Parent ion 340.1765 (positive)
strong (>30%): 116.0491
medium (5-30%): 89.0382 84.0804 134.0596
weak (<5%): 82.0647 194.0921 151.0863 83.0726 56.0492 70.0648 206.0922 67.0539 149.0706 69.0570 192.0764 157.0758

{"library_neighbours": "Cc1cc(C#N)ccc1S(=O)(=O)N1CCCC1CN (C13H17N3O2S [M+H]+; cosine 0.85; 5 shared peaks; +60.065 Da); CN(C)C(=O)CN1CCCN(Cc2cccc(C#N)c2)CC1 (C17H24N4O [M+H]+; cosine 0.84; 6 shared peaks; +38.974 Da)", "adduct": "[M+H]+", "neutral_mass": "339.1695", "formula": "C18H21N5O2", "fragments": "116.0491 C8H6N+; 89.0382 C7H5+; 84.0804 C5H10N+", "diagnostic_ions": "84.0804 = tetrahydropyridinium (piperidine type)", "class": "Benzonitriles", "smiles": "Cn1c(=O)cc(N2CCCC(N)C2)n(Cc2ccccc2C#N)c1=O", "name": "Alogliptin", "instrument": "Orbitrap ID-X", "collision_energy": "60% (normalized)"}
